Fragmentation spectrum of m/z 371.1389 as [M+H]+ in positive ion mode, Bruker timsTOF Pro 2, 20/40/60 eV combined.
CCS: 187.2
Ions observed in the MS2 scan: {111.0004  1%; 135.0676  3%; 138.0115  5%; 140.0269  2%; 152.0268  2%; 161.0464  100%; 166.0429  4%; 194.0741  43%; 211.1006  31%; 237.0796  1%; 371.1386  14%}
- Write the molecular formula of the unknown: C18H19ClN6O
- SMILES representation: O=C(Nc1nc2ccccn2n1)NC1CCCN(c2ccccc2Cl)C1
